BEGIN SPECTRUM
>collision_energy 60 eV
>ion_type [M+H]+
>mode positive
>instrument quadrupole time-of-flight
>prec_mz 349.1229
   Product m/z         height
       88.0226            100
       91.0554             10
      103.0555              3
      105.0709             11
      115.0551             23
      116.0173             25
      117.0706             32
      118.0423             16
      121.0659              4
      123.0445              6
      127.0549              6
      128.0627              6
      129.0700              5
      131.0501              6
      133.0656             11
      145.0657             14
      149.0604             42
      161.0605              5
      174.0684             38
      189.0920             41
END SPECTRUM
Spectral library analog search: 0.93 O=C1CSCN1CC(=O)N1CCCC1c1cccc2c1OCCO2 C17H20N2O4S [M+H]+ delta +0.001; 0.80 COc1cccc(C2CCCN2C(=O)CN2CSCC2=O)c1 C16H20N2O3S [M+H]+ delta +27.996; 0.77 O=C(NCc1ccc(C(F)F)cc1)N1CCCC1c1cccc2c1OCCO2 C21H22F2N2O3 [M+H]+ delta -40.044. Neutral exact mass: 348.1144. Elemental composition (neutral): C17H20N2O4S. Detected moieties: amide; lactam; thioether; benzene ring; pyrrolidine. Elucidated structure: O=C1CSCN1CC(=O)N1CCCC1c1ccc2c(c1)OCCO2.
